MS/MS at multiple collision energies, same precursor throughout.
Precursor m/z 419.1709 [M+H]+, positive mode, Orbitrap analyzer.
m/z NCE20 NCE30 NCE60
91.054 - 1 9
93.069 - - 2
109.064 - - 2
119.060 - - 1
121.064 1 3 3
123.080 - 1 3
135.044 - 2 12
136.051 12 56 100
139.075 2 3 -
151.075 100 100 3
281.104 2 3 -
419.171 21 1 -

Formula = C23H22N4O4
Smiles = COc1ccc(-c2nnc(-c3cccnc3NCc3cccc(OC)c3OC)o2)cc1
Name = N-[(2,3-DIMETHOXYPHENYL)METHYL]-3-[5-(4-METHOXYPHENYL)-1,3,4-OXADIAZOL-2-YL]PYRIDIN-2-AMINE
